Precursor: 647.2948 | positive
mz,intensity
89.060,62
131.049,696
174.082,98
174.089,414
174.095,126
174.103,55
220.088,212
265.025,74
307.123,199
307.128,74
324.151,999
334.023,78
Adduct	[2M+H]+
Formula	C19H18FN3O
Name	2-fluoro-5-[(5-oxo-7-phenyl-1,4-diazepan-1-yl)methyl]benzonitrile
Smiles	N#Cc1cc(CN2CCNC(=O)CC2c2ccccc2)ccc1F
Instrument	Bruker timsTOF Pro 2
Collision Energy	40 eV
Ccs	243.0
